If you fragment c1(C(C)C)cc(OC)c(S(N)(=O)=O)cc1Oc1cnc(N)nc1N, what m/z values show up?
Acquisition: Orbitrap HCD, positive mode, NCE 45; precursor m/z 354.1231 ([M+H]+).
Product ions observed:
mass	Rel. Int.	label
105.0697	0.20
110.0586	1.00	C4H6N4+
111.0664	0.71	C4H7N4+
125.0456	0.37	C4H5N4O+
148.0518	0.23
203.0927	0.51	C10H11N4O+
231.0878	0.12	C11H11N4O2+
243.1240	0.36	C13H15N4O+
